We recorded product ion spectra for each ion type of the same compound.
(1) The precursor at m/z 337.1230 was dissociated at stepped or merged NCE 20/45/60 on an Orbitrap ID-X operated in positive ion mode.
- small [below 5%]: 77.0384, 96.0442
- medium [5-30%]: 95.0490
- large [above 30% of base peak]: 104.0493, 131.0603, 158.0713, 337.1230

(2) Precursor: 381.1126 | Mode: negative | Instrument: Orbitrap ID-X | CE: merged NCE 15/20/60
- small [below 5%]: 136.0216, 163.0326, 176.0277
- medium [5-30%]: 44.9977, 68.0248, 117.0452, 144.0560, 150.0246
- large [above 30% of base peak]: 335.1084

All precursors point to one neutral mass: 336.1157 from 337.1230 as [M+H]+; 336.1144 from 381.1126 as [M+HCOO]-.
1. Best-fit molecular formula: C17H16N6S
2. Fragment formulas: from the [M+H]+ precursor, 158.0713 C9H8N3+, 104.0493 C7H6N+, 77.0384 C6H5+
3. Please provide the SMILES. CCc1cc2c(NCc3ccc(-n4cncn4)cc3)ncnc2s1
